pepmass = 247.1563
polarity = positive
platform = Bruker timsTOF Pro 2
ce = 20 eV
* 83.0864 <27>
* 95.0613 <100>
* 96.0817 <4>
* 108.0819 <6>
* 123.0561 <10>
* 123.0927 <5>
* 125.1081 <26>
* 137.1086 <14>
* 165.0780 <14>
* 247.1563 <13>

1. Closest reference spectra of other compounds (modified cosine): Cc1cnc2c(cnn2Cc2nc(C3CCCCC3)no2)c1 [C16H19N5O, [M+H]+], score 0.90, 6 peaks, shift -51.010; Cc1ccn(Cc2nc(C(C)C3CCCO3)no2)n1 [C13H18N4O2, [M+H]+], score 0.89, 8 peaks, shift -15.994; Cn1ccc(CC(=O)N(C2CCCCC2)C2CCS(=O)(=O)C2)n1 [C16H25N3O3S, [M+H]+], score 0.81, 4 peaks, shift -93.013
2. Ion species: [M+H]+
3. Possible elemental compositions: C13H18N4O (+3.9 ppm), C13H26S2 (+5.8 ppm), C8H18F4N4 (+9.2 ppm), C12H22O5 (+9.3 ppm), C10H22N4OS (-9.8 ppm); 8 CHNOPSFCl formulas within 10 ppm
4. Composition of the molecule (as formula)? C13H18N4O
5. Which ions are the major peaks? 125.1081 C7H13N2+, 95.0613 C5H7N2+, 83.0864 C6H11+
6. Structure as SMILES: Cc1ccn(Cc2nc(C(C)C3(C)CC3)no2)n1
